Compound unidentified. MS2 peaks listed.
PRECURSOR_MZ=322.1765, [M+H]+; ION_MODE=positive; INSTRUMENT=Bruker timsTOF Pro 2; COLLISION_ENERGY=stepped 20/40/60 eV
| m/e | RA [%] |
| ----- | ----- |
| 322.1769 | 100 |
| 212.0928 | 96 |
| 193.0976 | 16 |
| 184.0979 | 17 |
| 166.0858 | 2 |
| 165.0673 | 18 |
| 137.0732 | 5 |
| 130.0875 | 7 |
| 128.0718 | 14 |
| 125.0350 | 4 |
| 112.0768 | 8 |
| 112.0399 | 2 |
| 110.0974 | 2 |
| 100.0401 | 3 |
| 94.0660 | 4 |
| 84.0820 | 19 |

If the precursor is [M+H]+, then M = 322.1765 - 1.0073 = 321.1692 Da.
Of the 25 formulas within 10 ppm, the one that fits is C16H23N3O4 (+1.1 ppm, RDBE 7).
Annotated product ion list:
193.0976 C10H13N2O2+, loss of C6H11NO2
184.0979 C9H14NO3+, loss of C7H10N2O
165.0673 C8H9N2O2+, loss of C8H15NO2
130.0875 C6H12NO2+, loss of C10H12N2O2
128.0718 C6H10NO2+, loss of C10H14N2O2
112.0768 C6H10NO+, loss of C10H14N2O3
84.0820 C5H10N+, loss of C11H14N2O4
Pieces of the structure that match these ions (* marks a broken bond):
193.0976 *C(=O)CCc1nc(C2CCCC2)no1
184.0979 *CCC(=O)N1CCC(C)(C(=O)O)C1
130.0875 *N1CCC(C)(C(=O)O)C1
128.0718 *N1CCC(C)(C(=O)O)C1
Candidate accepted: O=C(O)C1(C)CCN(C(=O)CCc2nc(C3CCCC3)no2)C1, C16H23N3O4.
